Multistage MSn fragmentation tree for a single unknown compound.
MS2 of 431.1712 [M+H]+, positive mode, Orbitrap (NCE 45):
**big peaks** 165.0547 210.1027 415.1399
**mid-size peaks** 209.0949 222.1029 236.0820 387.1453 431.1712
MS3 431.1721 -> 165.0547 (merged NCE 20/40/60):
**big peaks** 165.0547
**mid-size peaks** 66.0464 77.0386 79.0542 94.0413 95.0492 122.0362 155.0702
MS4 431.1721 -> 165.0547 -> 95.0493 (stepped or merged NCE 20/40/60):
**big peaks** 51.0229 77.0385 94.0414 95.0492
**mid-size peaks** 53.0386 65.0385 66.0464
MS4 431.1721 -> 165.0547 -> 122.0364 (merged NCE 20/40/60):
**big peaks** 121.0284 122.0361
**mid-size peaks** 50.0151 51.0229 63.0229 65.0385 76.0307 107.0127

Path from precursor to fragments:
C24H23N4O4+ -(C15H14N4O)-> C9H9O3+ -(C3H2O2)-> C6H7O+
C24H23N4O4+ -(C15H14N4O)-> C9H9O3+ -(C2H3O)-> C7H6O2+
FORMULA	C24H22N4O4
SMILES	COc1ccc(C(=O)NCC(=O)Nc2ccc(-n3cnc4ccccc43)cc2)cc1OC
